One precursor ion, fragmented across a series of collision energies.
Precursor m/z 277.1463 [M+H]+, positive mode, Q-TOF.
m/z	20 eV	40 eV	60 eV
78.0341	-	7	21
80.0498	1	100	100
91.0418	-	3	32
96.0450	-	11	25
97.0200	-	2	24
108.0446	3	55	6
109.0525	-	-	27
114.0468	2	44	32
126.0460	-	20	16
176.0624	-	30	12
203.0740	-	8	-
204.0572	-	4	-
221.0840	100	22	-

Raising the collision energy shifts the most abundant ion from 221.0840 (C10H10FN4O+) to 80.0498 (C5H6N+).
Question: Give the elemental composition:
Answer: C14H17FN4O
Question: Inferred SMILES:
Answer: N(Cc1ccnc(OC(C)CC)c1)c1ncc(F)cn1
Question: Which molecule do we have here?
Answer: N-{[2-(butan-2-yloxy)pyridin-4-yl]methyl}-5-fluoropyrimidin-2-amine
